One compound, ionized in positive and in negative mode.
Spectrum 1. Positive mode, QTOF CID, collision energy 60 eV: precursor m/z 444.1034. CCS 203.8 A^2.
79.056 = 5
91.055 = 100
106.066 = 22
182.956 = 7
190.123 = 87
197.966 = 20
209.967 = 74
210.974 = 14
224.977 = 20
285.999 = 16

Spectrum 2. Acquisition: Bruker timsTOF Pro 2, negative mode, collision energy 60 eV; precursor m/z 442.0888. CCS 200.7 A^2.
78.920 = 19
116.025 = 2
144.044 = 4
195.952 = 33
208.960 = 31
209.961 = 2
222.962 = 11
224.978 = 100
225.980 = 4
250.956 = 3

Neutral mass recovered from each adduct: 443.0961 from 444.1034 as [M+H]+, 443.0961 from 442.0888 as [M-H]-.
- Neutral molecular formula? C20H22BrN5O2
- Annotate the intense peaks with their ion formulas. from the [M+H]+ precursor, 224.977 C7H6BrN4+, 209.967 C7H5BrN3+, 190.123 C12H16NO+, 106.066 C7H8N+, 91.055 C7H7+
- Canonical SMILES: O=C(NCc1nc2ncc(Br)cc2[nH]1)C(c1ccccc1)N1CCC(O)CC1
